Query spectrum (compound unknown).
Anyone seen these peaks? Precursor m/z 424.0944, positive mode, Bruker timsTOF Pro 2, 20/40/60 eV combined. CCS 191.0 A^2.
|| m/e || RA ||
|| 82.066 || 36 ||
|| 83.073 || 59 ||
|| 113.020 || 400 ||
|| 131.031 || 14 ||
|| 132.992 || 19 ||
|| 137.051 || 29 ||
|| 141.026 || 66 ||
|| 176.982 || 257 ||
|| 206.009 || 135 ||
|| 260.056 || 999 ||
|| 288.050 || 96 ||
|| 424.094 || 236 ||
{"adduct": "[M+H]+", "neutral_mass": "423.0864", "fragments": "260.056 C11H12F2NO2S+, 206.009 C7H6F2NO2S+, 176.982 C6H3F2O2S+, 113.020 C6H3F2+, 83.073 C5H9N+, 82.066 C5H8N+", "formula": "C19H16F3N3O3S", "groups": "sulfonamide, benzene ring, piperidine, aryl fluoride", "smiles": "O=S(=O)(c1cc(F)cc(F)c1)N1CCCC(c2nc(-c3ccc(F)cc3)no2)C1", "name": "1-(3,5-difluorobenzenesulfonyl)-3-[3-(4-fluorophenyl)-1,2,4-oxadiazol-5-yl]piperidine"}
